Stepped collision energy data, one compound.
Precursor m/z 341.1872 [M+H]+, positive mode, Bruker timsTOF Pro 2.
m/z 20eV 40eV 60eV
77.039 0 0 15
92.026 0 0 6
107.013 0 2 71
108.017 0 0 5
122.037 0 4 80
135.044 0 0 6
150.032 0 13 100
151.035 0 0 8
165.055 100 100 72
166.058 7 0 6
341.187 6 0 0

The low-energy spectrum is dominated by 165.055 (C9H9O3+), the high-energy spectrum by 150.032 (C8H6O3+).
Main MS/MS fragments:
165.055 C9H9O3+; 150.032 C8H6O3+; 122.037 C7H6O2+; 77.039 C6H5+
Formula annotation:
C20H24N2O3
What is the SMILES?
COc1cccc(OC)c1C(=O)N1CCCC(Nc2ccccc2)C1
